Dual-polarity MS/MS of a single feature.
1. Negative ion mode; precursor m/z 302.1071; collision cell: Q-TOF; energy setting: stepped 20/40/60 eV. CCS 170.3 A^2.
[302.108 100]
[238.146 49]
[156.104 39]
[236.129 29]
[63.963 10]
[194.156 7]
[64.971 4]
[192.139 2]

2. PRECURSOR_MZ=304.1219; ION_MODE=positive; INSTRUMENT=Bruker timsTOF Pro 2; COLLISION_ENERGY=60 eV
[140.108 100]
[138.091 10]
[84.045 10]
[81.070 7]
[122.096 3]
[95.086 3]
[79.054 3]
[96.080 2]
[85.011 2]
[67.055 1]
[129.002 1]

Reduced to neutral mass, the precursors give 303.1144 from 302.1071 as [M-H]-; 303.1146 from 304.1219 as [M+H]+.
- What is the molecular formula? C13H21NO5S
- What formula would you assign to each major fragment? from the [M-H]- precursor, 238.146 C13H20NO3-; 236.129 C13H18NO3-; 194.156 C12H20NO-; 156.104 C8H14NO2-; 63.963 O2S-
- Please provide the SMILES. O=C(O)CCC1CCCCN1C(=O)C1CCS(=O)(=O)C1
